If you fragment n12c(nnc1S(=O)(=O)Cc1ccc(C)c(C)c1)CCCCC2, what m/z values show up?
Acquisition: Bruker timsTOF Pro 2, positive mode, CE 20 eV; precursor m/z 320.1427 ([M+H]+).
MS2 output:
119.086 28
138.104 5
256.182 100
320.144 10
Ion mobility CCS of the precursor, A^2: 170.2
